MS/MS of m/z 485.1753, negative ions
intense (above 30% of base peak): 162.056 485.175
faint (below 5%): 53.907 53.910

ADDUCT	[M-H]-
FORMULA	C26H26N6O2S
FRAGMENTS	162.056 C9H8NO2-
CLASS	Piperazines
SMILES	C=CC(=O)Nc1cccc(Oc2nc(Nc3ccc(N4CCN(C)CC4)cc3)nc3ccsc23)c1
NAME	Olmutinib
INSTRUMENT	Orbitrap ID-X
COLLISION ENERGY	20% (normalized)
